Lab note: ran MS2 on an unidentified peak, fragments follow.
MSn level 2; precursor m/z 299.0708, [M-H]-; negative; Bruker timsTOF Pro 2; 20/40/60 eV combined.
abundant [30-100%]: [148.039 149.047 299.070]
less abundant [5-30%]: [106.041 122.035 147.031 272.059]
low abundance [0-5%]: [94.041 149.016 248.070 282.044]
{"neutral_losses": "H3N (ammonia) to 282.044, CHN (hydrogen cyanide) to 272.059", "formula": "C15H13ClN4O", "smiles": "c1(Cl)ccc2c(c1)CCC2Nc1ncnc2onc(C)c12", "name": "N-(5-chloro-2,3-dihydro-1H-inden-1-yl)-3-methyl-[1,2]oxazolo[5,4-d]pyrimidin-4-amine"}
